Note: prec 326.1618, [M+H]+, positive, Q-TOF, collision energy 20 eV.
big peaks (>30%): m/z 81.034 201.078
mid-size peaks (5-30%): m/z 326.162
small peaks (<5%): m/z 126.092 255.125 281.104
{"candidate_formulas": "C17H19N5O2 (+2.0 ppm), C9H20F5N5O2 (+2.5 ppm), C13H24FNO7 (+2.6 ppm), C13H25ClFN3O3 (-7.1 ppm); 31 CHNOPSFCl formulas within 10 ppm", "formula": "C17H19N5O2", "smiles": "CCN(Cc1ccco1)C(=O)NCc1ccnc(-n2cccn2)c1"}
